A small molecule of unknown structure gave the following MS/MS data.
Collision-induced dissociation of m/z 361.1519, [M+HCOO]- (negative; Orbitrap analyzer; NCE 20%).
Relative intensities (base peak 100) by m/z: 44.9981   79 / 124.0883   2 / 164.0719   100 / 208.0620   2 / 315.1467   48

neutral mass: 316.1535
precursor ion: C17H21N4O5-
fragments: 315.1467 C16H19N4O3-, 164.0719 C9H10NO2-
neutral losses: CH2O2 (formic acid from the adduct) to 315.1467
formula: C16H20N4O3
rdbe: 9
groups: urea; benzene ring; pyrazole
smiles: CCc1nn(C)cc1NC(=O)Nc1ccc2c(c1)OC(C)(C)O2
